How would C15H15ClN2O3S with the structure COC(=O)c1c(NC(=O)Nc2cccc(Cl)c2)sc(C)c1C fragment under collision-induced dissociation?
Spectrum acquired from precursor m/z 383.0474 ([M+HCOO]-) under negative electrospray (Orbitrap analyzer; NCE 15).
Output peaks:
184.043 : 100; 337.042 : 24; 152.017 : 11
